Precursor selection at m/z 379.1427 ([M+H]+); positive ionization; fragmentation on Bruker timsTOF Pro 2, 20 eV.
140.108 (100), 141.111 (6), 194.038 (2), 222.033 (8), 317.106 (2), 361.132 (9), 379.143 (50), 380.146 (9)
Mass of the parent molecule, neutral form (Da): 378.1346. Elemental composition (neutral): C19H23ClN2O4. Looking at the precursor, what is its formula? C19H24ClN2O4+. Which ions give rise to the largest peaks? 361.132 C19H22ClN2O3+; 222.033 C11H9ClNO2+; 140.108 C8H14NO+. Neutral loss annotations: H2O (water) to 361.132. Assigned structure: N1(c2ccc(Cl)cc2)CCC(C(=O)N2CCCC(CCC(=O)O)C2)C1=O. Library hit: 3-{1-[1-(4-chlorophenyl)-2-oxopyrrolidine-3-carbonyl]piperidin-3-yl}propanoic acid.
